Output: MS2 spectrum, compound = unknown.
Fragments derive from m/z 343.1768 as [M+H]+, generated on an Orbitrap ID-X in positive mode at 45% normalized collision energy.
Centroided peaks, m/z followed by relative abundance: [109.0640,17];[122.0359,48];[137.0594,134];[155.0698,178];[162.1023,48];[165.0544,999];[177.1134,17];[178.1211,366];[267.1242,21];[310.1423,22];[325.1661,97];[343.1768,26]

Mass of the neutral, [M+H]+ basis: 343.1768 - 1.0073 = 342.1695 Da
Within 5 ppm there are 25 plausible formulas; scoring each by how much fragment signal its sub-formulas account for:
C18H22N4O3 +1.0 ppm, 100%
C13H23ClN8O +3.5 ppm, 100%
C12H23N8O2P +4.0 ppm, 100%
Parsimony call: C18H22N4O3 (+1.0 ppm, RDBE 10) beats C13H23ClN8O, which covers the fragments equally but needs more heteroatom kinds.
So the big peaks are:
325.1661 C18H21N4O2+, loss of water (H2O)
178.1211 C9H14N4+, loss of C9H9O3
165.0544 C9H9O3+, loss of C9H14N4
162.1023 C9H12N3+, loss of C9H11NO3
137.0594 C8H9O2+, loss of C10H14N4O
Result: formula C18H22N4O3, SMILES COc1cc(OC)cc(C(=O)NCc2ccnc(N3CCCC3)n2)c1
